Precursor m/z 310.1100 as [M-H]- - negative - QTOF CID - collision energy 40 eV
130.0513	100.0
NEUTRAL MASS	311.1169
FORMULA	C15H18FNO5
PRECURSOR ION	C15H17FNO5-
FRAGMENTS	130.0513 C5H8NO3-
GROUPS	carboxylic acid; amide; methoxy; benzene ring; morpholine; aryl fluoride
SMILES	COc1cccc(CCC(=O)N2CCOC(C(=O)O)C2)c1F
NAME	4-[3-(2-fluoro-3-methoxyphenyl)propanoyl]morpholine-2-carboxylic acid
